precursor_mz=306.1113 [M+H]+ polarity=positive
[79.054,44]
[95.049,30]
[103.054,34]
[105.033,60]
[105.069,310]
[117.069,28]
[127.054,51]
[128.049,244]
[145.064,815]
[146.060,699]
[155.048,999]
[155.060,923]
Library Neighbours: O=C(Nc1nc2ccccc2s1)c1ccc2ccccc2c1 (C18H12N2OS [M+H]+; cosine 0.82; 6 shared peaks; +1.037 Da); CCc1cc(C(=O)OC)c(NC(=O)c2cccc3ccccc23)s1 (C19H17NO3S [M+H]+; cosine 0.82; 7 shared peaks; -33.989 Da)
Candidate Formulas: C13H16N5O2P (-0.5 ppm), C11H16F5NO3 (-3.3 ppm), C19H15NO3 (-3.8 ppm); 26 CHNOPSFCl formulas within 5 ppm
Formula: C19H15NO3
Diagnostic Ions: 105.033 = benzoyl
Smiles: CC(=O)Nc1ccc(OC(=O)c2cccc3ccccc23)cc1
Name: 4-(acetylamino)phenyl 1-naphthoate
Instrument: Orbitrap ID-X
Collision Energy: NCE 60
